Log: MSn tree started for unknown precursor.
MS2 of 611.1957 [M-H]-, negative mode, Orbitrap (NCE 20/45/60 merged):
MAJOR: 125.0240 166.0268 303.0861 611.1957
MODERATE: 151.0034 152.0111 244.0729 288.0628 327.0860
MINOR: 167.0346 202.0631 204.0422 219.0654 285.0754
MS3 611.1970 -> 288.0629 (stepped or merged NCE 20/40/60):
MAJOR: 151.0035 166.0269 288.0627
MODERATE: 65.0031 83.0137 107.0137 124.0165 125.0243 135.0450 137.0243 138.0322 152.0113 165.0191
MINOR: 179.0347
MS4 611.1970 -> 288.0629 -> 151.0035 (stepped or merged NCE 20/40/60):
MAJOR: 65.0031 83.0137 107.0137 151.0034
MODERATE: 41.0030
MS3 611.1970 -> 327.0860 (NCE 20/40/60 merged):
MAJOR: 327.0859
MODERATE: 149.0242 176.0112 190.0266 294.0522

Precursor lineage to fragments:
C28H35O15- -(C13H23O9)-> C15H12O6- -(C8H9O2)-> C7H3O4-
C28H35O15- -(C10H20O9)-> C18H15O6-
FORMULA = C28H36O15
NP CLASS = Shikimates and Phenylpropanoids > Flavonoids
SMILES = COc1ccc(CCC(=O)c2c(O)cc(OC3OC(CO)C(O)C(O)C3OC3OC(C)C(O)C(O)C3O)cc2O)cc1O
NAME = neohesperidin dihydrochalcone
REPORTED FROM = Vicia faba, Citrus reticulata and 1 more
